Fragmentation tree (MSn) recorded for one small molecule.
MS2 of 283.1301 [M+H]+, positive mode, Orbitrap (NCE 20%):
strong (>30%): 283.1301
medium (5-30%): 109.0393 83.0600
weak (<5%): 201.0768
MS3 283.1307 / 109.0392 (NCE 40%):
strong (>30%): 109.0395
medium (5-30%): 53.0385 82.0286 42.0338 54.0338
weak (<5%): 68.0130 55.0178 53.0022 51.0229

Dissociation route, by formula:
C14H15N6O+, minus C9H10N4 gives C5H5N2O+
{"formula": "C14H14N6O", "smiles": "Cc1nc(-c2cccc(NC(=O)c3cnn(C)c3)c2)n[nH]1"}
